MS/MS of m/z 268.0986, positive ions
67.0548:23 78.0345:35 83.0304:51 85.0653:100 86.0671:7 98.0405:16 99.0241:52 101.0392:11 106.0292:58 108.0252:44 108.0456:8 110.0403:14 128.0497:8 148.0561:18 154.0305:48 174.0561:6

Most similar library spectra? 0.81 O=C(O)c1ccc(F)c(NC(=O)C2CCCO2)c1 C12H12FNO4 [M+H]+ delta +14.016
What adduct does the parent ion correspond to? [M+H]+
So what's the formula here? C13H14FNO4
Q: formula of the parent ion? C13H15FNO4+
Assign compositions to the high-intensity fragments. 154.0305 C7H5FNO2+; 108.0252 C6H3FN+; 106.0292 C6H4NO+; 85.0653 C5H9O+; 67.0548 C5H7+
Inferred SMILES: O=C(O)c1ccc(F)c(NC(=O)C2CCCCO2)c1
Molecule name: 4-fluoro-3-(oxane-2-amido)benzoic acid
Instrument: Bruker timsTOF Pro 2
Collision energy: 60 eV
CCS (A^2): 160.4
